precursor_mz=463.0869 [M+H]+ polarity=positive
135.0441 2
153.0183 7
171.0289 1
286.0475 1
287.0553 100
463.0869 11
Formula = C21H18O12
Diagnostic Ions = 153.0183 = flavonoid A-ring RDA ion (1,3A+)
Np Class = Shikimates and Phenylpropanoids / Flavonoids
Smiles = O=C(O)C1OC(Oc2cc(-c3cc(=O)c4c(O)cc(O)cc4o3)ccc2O)C(O)C(O)C1O
Name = Luteolin 3'-o-glucuronide
Main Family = Lamiaceae
Instrument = Orbitrap ID-X
Collision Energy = merged NCE 20/30/60
